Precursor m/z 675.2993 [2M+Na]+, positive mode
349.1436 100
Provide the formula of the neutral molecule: C18H19FN4O
For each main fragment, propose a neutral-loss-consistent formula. 349.1436 C18H19FN4NaO+
Note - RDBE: 11
Instrument: Bruker timsTOF Pro 2
CE: 20 eV
Collision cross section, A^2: 251.0
